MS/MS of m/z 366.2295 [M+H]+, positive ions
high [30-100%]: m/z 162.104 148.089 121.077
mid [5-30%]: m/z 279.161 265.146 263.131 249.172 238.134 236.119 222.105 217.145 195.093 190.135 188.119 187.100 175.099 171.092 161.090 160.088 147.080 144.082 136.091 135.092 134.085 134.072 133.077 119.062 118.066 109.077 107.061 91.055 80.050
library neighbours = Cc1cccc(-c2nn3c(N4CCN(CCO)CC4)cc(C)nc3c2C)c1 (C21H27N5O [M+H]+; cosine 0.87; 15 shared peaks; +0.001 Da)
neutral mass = 365.2216
formula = C21H27N5O
smiles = Cc1ccc(-c2nn3c(N4CCN(CCO)CC4)cc(C)nc3c2C)cc1
name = 2-{4-[3,5-dimethyl-2-(4-methylphenyl)pyrazolo[1,5-a]pyrimidin-7-yl]piperazin-1-yl}ethan-1-ol
instrument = Bruker timsTOF Pro 2
collision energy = 60 eV
ccs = 197.8
